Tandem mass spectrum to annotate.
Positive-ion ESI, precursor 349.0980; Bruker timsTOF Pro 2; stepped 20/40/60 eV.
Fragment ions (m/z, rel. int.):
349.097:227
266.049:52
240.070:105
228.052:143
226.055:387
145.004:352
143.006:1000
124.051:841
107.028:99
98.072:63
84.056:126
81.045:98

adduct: [M+H]+
neutral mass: 348.0902
formula: C15H14ClFN6O
name: 1-{1-[(4-chloro-3-fluorophenyl)methyl]-1H-pyrazol-5-yl}-3-(3-methyl-1H-pyrazol-4-yl)urea
smiles: Cc1n[nH]cc1NC(=O)Nc1ccnn1Cc1ccc(Cl)c(F)c1
